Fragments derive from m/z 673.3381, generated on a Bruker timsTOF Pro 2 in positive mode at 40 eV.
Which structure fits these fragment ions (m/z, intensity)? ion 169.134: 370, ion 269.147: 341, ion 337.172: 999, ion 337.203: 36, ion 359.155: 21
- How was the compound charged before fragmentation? [2M+H]+
- Proposed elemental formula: C18H22F2N2O2
- Formula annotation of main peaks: 337.172 C18H23F2N2O2+, 169.134 C9H17N2O+
- Proposed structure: O=C(CCc1cccc(F)c1F)N1CCCN(C(=O)C2CC2)CC1
